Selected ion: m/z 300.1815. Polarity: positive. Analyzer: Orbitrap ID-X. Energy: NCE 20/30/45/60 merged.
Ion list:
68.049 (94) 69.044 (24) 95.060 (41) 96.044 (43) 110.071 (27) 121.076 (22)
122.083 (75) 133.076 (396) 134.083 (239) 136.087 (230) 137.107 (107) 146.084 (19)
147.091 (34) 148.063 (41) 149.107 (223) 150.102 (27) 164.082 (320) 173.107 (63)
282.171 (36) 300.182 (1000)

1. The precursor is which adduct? [M+H]+
2. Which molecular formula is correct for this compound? C16H21N5O
3. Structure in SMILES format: Cc1nc2n(n1)CC(C(=O)Nc1ccccc1N(C)C)CC2
